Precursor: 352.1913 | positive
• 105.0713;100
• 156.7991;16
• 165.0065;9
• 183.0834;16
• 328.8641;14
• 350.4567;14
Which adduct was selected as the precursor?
[M+H]+
Write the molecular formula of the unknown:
C22H25NO3
SMILES:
Cc1ccc(CN(C(=O)C2COCCO2)C2CCc3ccccc32)cc1
Instrument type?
Bruker timsTOF Pro 2
Collision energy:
60 eV
Collision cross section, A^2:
195.8
